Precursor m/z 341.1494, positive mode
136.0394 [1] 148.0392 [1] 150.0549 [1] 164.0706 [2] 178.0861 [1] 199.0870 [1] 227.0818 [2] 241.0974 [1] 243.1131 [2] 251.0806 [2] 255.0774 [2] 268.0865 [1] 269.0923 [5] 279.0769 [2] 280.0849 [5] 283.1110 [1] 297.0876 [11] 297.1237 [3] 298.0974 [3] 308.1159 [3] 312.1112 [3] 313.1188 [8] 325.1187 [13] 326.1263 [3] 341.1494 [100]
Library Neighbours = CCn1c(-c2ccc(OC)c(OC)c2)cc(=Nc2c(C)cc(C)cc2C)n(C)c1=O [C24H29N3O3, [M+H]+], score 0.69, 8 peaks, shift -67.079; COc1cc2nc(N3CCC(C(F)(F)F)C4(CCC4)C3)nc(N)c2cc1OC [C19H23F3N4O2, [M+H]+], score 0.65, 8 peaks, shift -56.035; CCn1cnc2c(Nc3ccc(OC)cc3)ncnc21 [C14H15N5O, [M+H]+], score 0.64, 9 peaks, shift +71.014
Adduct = [M+H]+
Candidate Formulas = C19H20N2O4 (-0.5 ppm), C9H18F2N8O4 (+0.6 ppm), C12H20N8O2S (-2.6 ppm), C20H21FN2S (+3.5 ppm), C19H23ClF2O (+4.6 ppm); 30 CHNOPSFCl formulas within 5 ppm
Formula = C19H20N2O4
Smiles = CCOc1ccc(-c2[nH]ncc2-c2ccc(OC)c(OC)c2)c(O)c1
Instrument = Orbitrap ID-X
Collision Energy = stepped or merged NCE 20/45/60
